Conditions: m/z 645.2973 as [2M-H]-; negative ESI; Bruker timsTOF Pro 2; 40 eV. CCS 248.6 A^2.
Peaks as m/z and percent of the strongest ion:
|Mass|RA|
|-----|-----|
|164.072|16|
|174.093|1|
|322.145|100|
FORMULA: C20H21NO3
FRAGMENTS: 322.145 C20H20NO3-, 164.072 C9H10NO2-
RDBE: 11
GROUPS: carboxylic acid, amide, benzene ring
SMILES: C(CC(=O)O)(NC(=O)C1CCCc2ccccc21)c1ccccc1
